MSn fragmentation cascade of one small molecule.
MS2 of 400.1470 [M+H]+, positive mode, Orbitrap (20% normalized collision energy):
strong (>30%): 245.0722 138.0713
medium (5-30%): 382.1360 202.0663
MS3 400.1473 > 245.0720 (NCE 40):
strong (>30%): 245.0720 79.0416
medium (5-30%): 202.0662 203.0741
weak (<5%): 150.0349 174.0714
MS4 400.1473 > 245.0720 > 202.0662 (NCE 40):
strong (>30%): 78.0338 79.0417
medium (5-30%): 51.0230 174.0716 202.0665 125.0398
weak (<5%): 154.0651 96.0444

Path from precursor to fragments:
C21H20F2N3O3+ -(C8H10FNO)-> C13H10FN2O2+ -(CHNO)-> C12H9FNO+
Formula	C21H19F2N3O3
Smiles	O=C(NCc1ccc(Oc2cccnc2)c(F)c1)NCC(O)c1ccc(F)cc1
